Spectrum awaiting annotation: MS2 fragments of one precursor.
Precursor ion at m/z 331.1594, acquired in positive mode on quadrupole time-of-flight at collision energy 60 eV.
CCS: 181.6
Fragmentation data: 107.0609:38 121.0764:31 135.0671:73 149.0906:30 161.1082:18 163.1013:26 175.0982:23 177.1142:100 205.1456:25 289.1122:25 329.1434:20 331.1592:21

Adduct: [M+H]+
Formula: C17H22N4OS
Smiles: CC1CN(c2cc(N3CCCC3)ncn2)CC(c2ccsc2)O1
